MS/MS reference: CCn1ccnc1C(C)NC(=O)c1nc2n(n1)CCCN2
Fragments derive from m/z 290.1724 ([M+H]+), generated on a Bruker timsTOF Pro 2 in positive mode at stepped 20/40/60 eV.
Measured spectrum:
Dominant [above 30% of base peak]:
95.0610, 123.0923
Intermediate [5-30%]:
151.0619, 290.1728
Minor [below 5%]:
108.0687, 168.0886
Collision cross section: 172.2
